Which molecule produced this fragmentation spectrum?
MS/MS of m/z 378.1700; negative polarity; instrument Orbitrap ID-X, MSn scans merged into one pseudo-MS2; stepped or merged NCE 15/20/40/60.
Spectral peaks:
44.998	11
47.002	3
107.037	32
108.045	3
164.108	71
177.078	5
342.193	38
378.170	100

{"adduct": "[M+Cl]-", "neutral_mass": "343.2008", "precursor_ion": "C18H25ClN5O2-", "neutral_losses": "ClH (hydrogen chloride) to 342.193", "formula": "C18H25N5O2", "smiles": "Cc1nc2n(n1)CC(NC(=O)Nc1cccc(OCC(C)C)c1)CC2"}
